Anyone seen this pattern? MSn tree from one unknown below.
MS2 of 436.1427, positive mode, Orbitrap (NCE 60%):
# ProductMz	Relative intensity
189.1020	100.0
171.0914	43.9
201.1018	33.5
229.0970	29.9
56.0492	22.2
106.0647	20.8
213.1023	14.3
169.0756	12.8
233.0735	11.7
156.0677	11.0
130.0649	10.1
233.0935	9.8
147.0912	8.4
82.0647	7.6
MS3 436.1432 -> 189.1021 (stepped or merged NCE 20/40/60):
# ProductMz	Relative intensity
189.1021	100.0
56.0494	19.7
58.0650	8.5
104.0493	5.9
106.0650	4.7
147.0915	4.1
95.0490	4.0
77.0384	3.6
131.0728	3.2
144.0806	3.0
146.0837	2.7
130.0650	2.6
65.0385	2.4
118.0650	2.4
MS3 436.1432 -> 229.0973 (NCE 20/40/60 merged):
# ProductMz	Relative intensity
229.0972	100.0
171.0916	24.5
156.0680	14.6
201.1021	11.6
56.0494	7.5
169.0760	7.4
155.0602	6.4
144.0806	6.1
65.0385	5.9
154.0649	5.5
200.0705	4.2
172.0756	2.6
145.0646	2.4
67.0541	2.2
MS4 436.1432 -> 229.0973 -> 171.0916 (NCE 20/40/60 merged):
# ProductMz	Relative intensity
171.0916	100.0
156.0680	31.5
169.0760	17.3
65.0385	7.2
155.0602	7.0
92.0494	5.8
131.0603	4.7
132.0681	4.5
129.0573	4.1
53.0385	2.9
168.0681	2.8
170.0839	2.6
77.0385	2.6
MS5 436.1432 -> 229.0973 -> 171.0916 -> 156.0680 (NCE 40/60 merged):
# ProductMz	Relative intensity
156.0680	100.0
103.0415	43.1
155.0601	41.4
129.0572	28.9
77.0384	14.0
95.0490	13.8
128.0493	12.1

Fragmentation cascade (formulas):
C22H22N5O3S+ -(C11H9N3O2S)-> C11H13N2O+
C22H22N5O3S+ -(C9H9N3OS)-> C13H13N2O2+ -(C2H2O2)-> C11H11N2+ -(CH3)-> C10H8N2+
Which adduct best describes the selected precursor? [M+H]+. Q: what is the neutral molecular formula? C22H21N5O3S. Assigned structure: Cc1c(C(=O)CSc2n[nH]c(COc3ccccc3)n2)c(=O)n(-c2ccccc2)n1C.
